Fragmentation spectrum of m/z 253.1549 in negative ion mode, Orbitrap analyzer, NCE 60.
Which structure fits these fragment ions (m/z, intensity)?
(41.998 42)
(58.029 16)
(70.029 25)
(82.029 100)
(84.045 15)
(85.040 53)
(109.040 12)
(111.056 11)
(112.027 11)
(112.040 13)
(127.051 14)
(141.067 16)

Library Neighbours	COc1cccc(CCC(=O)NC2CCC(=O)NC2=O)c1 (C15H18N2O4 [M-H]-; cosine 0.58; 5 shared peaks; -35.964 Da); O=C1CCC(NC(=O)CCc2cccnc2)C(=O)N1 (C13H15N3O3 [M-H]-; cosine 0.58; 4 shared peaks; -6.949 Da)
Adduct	[M-H]-
Neutral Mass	254.1630
Candidate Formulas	C11H24F2N2S (-2.6 ppm), C13H22N2O3 (-3.4 ppm), C13H25ClF2 (+3.5 ppm); 5 CHNOPSFCl formulas within 5 ppm
Formula	C13H22N2O3
Precursor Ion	C13H21N2O3-
Smiles	CC1CCCC(O)(CNC(=O)C2CCC(=O)N2)C1
